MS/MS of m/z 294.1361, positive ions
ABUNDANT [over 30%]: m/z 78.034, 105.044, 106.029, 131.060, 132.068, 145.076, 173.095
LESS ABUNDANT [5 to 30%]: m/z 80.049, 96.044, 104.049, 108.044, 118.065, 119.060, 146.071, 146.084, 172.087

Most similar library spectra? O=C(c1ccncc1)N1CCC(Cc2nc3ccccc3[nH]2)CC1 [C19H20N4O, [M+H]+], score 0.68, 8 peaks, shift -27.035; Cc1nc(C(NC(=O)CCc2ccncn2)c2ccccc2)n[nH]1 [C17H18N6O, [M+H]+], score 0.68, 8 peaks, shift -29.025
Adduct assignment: [M+H]+
Candidate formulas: C12H23NO5S (-3.0 ppm), C8H17ClFN9 (+3.0 ppm), C16H15N5O (+4.0 ppm); 12 CHNOPSFCl formulas within 5 ppm
MolecularFormula: C16H15N5O
Which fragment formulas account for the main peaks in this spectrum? 106.029 C6H4NO+; 105.044 C6H5N2+; 78.034 C5H4N+
Enter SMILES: Cc1nccn1-c1ccc(CNC(=O)c2cccnc2)cn1
Instrument: Orbitrap ID-X
Energy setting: 60% (normalized)
